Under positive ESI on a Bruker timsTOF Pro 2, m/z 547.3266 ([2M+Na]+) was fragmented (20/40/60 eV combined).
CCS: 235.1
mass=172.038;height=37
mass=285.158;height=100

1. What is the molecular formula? C15H22N2O2
2. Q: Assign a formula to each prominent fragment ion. 285.158 C15H22N2NaO2+; 172.038 C8H7NNaO2+
3. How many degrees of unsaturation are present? 6
4. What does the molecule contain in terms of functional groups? amide; pyridine; long alkyl chain
5. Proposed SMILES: Cc1cc(C)c(C(=O)N2CCCCCCC2)c(=O)[nH]1
6. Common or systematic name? 3-(azocane-1-carbonyl)-4,6-dimethyl-1,2-dihydropyridin-2-one
